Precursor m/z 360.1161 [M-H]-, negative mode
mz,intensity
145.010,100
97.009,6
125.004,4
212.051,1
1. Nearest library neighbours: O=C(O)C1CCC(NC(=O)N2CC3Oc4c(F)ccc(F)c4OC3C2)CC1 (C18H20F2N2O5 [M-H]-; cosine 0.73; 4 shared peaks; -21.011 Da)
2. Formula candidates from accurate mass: C18H17F2N3O3 (-1.2 ppm), C12H23Cl2F2N5O (-3.9 ppm), C19H15F4N3 (+8.8 ppm), C20H24ClNOS (-9.2 ppm), C13H23F4N3S2 (-9.9 ppm); 92 CHNOPSFCl formulas within 10 ppm
3. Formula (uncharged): C18H17F2N3O3
4. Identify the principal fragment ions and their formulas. 145.010 C6H3F2O2-, 125.004 C6H2FO2-
5. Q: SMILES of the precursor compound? Cc1cnccc1CNC(=O)N1CC2Oc3c(F)ccc(F)c3OC2C1
6. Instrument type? Bruker timsTOF Pro 2
7. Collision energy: stepped 20/40/60 eV
8. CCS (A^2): 187.4
